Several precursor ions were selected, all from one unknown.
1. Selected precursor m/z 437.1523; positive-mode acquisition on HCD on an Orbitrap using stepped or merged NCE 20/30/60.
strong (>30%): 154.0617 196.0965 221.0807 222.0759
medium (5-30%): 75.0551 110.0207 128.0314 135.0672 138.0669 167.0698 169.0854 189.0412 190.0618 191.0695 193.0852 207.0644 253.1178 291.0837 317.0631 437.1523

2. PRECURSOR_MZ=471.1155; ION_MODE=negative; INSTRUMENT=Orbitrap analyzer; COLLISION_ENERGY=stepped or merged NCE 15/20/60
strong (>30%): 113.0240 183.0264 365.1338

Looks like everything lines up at 436.1450 from 437.1523 as [M+H]+; 436.1461 from 471.1155 as [M+Cl]- neutral.
What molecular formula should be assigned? C18H23F3N2O7
Annotate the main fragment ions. from the [M+Cl]- precursor, 365.1338 C15H20F3N2O5-; 113.0240 C5H5O3-
Candidate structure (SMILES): CCOC(=O)C1C(c2cc(OC)c(OC)c(OC)c2)NC(=O)N(C)C1(O)C(F)(F)F
Proper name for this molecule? ethyl 6-hydroxy-1-methyl-2-oxo-6-(trifluoromethyl)-4-(3,4,5-trimethoxyphenyl)hexahydro-5-pyrimidinecarboxylate
